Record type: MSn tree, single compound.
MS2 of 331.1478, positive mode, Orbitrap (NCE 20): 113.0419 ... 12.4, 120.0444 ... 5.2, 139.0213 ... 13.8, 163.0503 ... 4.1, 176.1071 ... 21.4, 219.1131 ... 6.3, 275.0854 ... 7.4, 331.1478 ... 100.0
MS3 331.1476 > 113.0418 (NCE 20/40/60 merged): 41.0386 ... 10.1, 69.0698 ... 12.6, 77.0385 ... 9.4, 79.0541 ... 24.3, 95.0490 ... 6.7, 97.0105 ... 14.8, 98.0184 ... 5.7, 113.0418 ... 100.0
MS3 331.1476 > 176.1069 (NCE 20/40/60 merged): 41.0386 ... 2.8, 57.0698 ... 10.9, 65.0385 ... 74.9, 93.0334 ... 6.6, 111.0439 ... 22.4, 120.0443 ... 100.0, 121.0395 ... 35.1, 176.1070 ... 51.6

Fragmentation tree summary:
C18H23N2O2S+ -(C12H14N2O2)-> C6H9S+
C18H23N2O2S+ -(C7H9NOS)-> C11H14NO+
ADDUCT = [M+H]+
FORMULA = C18H22N2O2S
SMILES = Cc1scc(C(=O)NN=Cc2ccc(OCC(C)C)cc2)c1C
